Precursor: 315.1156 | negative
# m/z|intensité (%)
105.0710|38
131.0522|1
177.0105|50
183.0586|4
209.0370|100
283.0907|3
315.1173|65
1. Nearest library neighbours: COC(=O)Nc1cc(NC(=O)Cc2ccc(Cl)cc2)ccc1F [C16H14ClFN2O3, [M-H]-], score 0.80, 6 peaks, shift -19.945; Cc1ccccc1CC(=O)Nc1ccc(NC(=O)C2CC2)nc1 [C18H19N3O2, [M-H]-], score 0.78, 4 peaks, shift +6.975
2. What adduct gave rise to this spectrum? [M-H]-
3. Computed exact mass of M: 316.1223
4. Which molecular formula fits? C17H17FN2O3
5. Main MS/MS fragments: 209.0370 C9H6FN2O3-; 177.0105 C8H2FN2O2-; 105.0710 C8H9-
6. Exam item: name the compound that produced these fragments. methyl N-{2-fluoro-5-[2-(2-methylphenyl)acetamido]phenyl}carbamate
7. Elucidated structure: COC(=O)Nc1cc(NC(=O)Cc2ccccc2C)ccc1F
8. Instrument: Bruker timsTOF Pro 2
9. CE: 20 eV
10. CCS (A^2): 179.1
